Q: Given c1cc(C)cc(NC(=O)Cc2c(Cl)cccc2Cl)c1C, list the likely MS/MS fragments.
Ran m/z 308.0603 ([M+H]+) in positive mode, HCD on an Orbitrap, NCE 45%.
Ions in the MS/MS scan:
intense [over 30%] | 122.0961 [C8H12N+], 158.9762 [C7H5Cl2+]
moderate [5 to 30%] | 107.0726 [C7H9N+]
faint [up to 5%] | 105.0696 [C8H9+], 123.0801, 308.0619
